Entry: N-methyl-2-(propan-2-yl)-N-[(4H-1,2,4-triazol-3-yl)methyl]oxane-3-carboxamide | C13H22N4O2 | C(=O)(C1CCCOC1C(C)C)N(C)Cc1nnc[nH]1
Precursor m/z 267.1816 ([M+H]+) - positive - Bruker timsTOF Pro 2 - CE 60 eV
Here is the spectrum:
- LARGE: 70.0405 [C2H4N3+]; 79.0540 [C6H7+]; 81.0702 [C6H9+]; 82.0403 [C3H4N3+]; 91.0545 [C7H7+]
- MEDIUM: 71.0494 [C4H7O+]; 80.0623 [C6H8+]; 113.0822 [C4H9N4+]
Collision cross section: 159.0
